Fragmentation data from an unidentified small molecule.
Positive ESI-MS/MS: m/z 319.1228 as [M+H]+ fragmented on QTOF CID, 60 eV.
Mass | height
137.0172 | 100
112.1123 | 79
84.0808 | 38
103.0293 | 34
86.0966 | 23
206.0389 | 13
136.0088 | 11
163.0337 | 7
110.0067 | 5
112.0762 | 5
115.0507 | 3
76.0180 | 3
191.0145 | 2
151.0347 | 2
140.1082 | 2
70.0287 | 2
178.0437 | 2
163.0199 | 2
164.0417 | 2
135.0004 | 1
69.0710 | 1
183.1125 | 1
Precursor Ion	C15H19N4O2S+
Diagnostic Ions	84.0808 = tetrahydropyridinium (piperidine type)
Formula	C15H18N4O2S
Smiles	CC(NC(=O)c1nc2cccnc2s1)C(=O)N1CCCCC1
